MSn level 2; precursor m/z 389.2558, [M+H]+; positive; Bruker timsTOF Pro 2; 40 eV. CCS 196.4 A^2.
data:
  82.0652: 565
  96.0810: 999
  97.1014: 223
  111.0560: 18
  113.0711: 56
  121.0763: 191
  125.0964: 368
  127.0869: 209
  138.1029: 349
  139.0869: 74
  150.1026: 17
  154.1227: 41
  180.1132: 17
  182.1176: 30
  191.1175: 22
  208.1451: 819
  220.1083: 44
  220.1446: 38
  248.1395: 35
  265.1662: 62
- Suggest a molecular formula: C21H32N4O3
- Can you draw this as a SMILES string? CC(C)c1nnc(C23CCC2CCN3C(=O)CNC(=O)CC2CCCCC2)o1
